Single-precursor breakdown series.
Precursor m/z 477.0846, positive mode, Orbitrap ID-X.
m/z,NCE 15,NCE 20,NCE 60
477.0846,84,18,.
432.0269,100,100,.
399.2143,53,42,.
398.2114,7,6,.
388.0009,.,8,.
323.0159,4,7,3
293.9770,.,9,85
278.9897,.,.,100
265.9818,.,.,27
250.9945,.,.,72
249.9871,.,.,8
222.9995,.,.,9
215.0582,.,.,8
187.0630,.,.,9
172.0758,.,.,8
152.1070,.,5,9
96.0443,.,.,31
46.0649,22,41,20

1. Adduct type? [M+H]+
2. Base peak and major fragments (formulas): 432.0269 C20H19BrNO3S+, 293.9770 C12H9BrNO3+, 265.9818 C11H9BrNO2+, 46.0649 C2H8N+
3. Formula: C22H25BrN2O3S
4. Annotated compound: Arbidol
5. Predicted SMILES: CCOC(=O)c1c(CSc2ccccc2)n(C)c2cc(Br)c(O)c(CN(C)C)c12
